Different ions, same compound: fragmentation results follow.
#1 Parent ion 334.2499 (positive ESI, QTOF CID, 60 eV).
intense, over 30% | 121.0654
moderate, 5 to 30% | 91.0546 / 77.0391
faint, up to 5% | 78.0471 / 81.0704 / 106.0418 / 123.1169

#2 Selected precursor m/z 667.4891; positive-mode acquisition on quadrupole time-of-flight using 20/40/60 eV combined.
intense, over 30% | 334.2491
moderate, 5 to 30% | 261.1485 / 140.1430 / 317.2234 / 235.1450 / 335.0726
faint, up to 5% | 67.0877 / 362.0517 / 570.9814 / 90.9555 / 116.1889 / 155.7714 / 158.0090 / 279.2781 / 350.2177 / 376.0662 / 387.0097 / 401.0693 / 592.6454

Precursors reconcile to 333.2426 from 334.2499 as [M+H]+; 333.2409 from 667.4891 as [2M+H]+.
formula	C19H31N3O2
fragments	from the [M+H]+ precursor, 121.0654 C8H9O+, 91.0546 C7H7+, 81.0704 C6H9+, 78.0471 C6H6+, 77.0391 C6H5+
smiles	CC1(C)CC(NC(=O)N(C)Cc2ccc(OC)cc2)CC(C)(C)N1
